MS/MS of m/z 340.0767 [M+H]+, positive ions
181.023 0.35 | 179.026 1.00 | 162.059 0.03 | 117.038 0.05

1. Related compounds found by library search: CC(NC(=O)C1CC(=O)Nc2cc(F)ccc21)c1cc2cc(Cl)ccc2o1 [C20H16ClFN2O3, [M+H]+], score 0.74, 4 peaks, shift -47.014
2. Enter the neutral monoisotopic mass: 339.0696
3. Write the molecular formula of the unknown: C16H18ClNO3S
4. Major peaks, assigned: 179.026 C10H8ClO+, 117.038 C5H9OS+
5. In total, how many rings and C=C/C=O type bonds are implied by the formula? 8
6. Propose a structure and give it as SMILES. CC(NC(=O)C1(O)CCSCC1)c1cc2cc(Cl)ccc2o1
7. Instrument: Bruker timsTOF Pro 2
8. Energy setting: 20 eV
9. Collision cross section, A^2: 182.4
